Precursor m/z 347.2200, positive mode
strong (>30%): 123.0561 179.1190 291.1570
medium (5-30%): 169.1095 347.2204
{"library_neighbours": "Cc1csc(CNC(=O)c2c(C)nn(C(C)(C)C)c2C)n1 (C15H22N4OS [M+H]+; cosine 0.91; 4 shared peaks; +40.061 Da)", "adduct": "[M+H]+", "candidate_formulas": "C17H26N6O2 (+2.9 ppm), C22H28F2O (+5.5 ppm), C25H27F (+8.8 ppm); 28 CHNOPSFCl formulas within 10 ppm", "formula": "C17H26N6O2", "fragments": "291.1570 C13H19N6O2+; 179.1190 C10H15N2O+; 123.0561 C6H7N2O+", "neutral_losses": "C4H8 (butene) to 291.1570", "rdbe": "8", "smiles": "C(C)c1c(C(=O)N2CCC(c3nc(=O)[nH][nH]3)CC2)cnn1C(C)(C)C", "name": "5-[1-(1-tert-butyl-5-ethyl-1H-pyrazole-4-carbonyl)piperidin-4-yl]-2,3-dihydro-1H-1,2,4-triazol-3-one", "instrument": "Bruker timsTOF Pro 2", "collision_energy": "20 eV", "ccs": "191.1"}
